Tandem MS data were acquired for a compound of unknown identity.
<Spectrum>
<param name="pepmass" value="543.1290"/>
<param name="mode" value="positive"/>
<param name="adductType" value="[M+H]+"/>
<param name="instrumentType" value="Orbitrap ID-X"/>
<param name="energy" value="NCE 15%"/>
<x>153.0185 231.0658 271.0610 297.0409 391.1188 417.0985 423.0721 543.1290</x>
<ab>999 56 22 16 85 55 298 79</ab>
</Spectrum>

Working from [M+H]+: M = 543.1290 - 1.0073 = 542.1217 Da.
5 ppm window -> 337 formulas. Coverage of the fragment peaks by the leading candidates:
C26H19ClN8O4 -0.1 ppm, 100%
C25H19N8O5P +0.2 ppm, 100%
C23H22N6O8S -0.5 ppm, 100%
C30H22O10 +0.8 ppm, 100%
Equal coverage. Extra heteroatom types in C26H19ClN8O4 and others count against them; C30H22O10 stands (+0.8 ppm, RDBE 20).
Formulas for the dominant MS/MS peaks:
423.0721 C22H15O9+, loss of C8H8O
417.0985 C24H17O7+, loss of C6H6O3
391.1188 C23H19O6+, loss of C7H4O4
231.0658 C13H11O4+, loss of C17H12O6
153.0185 C7H5O4+, loss of C23H18O6
Structural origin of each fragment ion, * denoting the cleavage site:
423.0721 *Oc1c(C(*)=O)c(O)cc(O)c1C1C(=O)c2c(O)cc(O)cc2OC1c1ccc(O)cc1
417.0985 *C(=O)C(c1c(O)cc(O)c2c1OC(c1ccc(O)cc1)CC2=O)C(*)c1ccc(O)cc1
391.1188 *C(c1ccc(O)cc1)C(*)c1c(O)cc(O)c2c1OC(c1ccc(O)cc1)CC2=O
231.0658 *c1c(O)cc(O)cc1OC(*)c1ccc(O)cc1
NP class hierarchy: Shikimates and Phenylpropanoids > Flavonoids
Which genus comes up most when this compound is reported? Garcinia
Pretty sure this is C1(c2ccc(O)cc2)CC(=O)c2c(O)cc(O)c(C3C(=O)c4c(O)cc(O)cc4OC3c3ccc(O)cc3)c2O1 - formula checks out as C30H22O10.
